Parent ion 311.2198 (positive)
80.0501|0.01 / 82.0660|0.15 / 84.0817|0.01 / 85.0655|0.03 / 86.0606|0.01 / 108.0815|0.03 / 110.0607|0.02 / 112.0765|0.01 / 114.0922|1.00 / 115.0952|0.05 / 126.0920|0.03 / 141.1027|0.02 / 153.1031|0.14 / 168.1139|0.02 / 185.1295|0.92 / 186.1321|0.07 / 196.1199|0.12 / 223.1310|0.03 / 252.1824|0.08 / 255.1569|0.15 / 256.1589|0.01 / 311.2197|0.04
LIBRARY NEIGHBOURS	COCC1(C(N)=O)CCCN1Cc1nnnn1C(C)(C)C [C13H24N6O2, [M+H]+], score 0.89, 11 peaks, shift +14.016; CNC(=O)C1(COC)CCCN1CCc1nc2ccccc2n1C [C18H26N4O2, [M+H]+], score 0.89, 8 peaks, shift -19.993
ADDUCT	[M+H]+
NEUTRAL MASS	310.2117
FORMULA	C14H26N6O2
FRAGMENTS	255.1569 C10H19N6O2+; 185.1295 C9H17N2O2+; 153.1031 C8H13N2O+; 114.0922 C6H12NO+; 82.0660 C5H8N+
GROUPS	amide, methoxy, tertiary amine, pyrrolidine
SMILES	CNC(=O)C1(COC)CCCN1Cc1nnnn1C(C)(C)C
INSTRUMENT	Bruker timsTOF Pro 2
COLLISION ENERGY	20/40/60 eV combined
CCS	172.8
